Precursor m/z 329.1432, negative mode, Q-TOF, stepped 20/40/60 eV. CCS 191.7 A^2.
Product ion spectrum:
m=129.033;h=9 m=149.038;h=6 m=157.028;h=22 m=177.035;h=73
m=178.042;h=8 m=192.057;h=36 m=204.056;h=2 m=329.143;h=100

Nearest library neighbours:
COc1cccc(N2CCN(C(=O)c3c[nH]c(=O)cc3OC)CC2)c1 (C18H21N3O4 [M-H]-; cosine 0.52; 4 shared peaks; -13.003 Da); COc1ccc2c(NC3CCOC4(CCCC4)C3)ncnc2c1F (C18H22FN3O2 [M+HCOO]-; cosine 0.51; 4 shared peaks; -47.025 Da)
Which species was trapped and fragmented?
[M-H]-
Possible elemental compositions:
C12H22F4N4S (+1.0 ppm), C16H26O5S (+1.2 ppm), C13H27FO6S (-2.3 ppm), C17H19FN4O2 (+3.9 ppm), C16H27ClN2OS (-8.4 ppm); 49 CHNOPSFCl formulas within 10 ppm
Molecular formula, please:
C17H19FN4O2
The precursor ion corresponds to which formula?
C17H18FN4O2-
Which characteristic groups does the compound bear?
lactam, methoxy, benzene ring, piperidine, pyrimidine, aryl fluoride
Library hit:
1-[(8-fluoro-7-methoxyquinazolin-4-yl)amino]-octahydroindolizin-3-one
SMILES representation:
COc1ccc2c(NC3CC(=O)N4CCCCC34)ncnc2c1F
